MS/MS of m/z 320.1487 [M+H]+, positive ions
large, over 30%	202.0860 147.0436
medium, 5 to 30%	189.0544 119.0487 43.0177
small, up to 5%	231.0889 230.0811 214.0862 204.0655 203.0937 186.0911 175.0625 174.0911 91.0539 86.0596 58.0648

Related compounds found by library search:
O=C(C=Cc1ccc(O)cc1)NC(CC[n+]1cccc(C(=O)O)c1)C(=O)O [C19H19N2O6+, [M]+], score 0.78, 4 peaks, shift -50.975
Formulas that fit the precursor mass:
C10H24ClF2N5S (+1.6 ppm), C17H21NO5 (-1.7 ppm), C8H23FN5O5P (-2.1 ppm); 17 CHNOPSFCl formulas within 5 ppm
Which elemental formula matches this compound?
C17H21NO5
Translate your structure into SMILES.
CCOCCCN1C(=O)C(O)=C(C(C)=O)C1c1ccc(O)cc1
Instrument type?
Orbitrap ID-X
Collision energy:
NCE 60%
